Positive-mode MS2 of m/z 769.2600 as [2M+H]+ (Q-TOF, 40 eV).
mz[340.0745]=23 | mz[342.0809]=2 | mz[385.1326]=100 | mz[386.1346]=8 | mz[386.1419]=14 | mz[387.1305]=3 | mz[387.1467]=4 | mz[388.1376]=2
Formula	C19H20N4O3S
Fragments	385.1326 C19H21N4O3S+
